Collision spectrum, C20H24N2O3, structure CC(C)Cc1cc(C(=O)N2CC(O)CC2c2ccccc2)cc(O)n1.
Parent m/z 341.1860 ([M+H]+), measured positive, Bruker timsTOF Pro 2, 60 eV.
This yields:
big peaks [>30%] at m/z 151.1000 [C9H13NO+]; 109.0529 [C6H7NO+].
mid-size peaks [5-30%] at m/z 108.0450 [C6H6NO+]; 144.0814 [C10H10N+]; 176.0592 [C9H8N2O2+]; 105.0708 [C8H9+]; 94.0293 [C5H4NO+]; 91.0419 [C6H5N+]; 136.0403 [C7H6NO2+]; 194.0691 [C9H10N2O3+]; 91.0544 [C7H7+]; 158.0490 [C9H6N2O+]; 237.1243 [C12H17N2O3+]; 117.0580 [C8H7N+]; 129.0703 [C10H9+]; 162.0925 [C10H12NO+]; 80.0498 [C5H6N+]; 137.0480 [C7H7NO2+].
